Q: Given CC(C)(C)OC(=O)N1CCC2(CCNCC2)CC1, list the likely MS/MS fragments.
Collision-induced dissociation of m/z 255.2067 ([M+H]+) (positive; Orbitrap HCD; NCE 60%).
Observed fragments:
strong (>30%): 138.1274 155.1539
medium (5-30%): 199.1438
weak (<5%): 126.1275 112.1118
